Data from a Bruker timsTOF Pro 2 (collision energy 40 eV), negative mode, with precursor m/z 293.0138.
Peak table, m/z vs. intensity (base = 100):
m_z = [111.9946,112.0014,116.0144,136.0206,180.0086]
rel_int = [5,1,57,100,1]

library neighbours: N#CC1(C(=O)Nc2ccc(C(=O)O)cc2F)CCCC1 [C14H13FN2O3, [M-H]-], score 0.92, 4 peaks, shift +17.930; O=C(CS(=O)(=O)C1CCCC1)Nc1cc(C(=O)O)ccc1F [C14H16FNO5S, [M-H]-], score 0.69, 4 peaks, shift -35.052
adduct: [M-H]-
neutral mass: 294.0207
formula: C13H8ClFN2O3
smiles: O=C(O)c1cc(NC(=O)c2ccncc2Cl)ccc1F
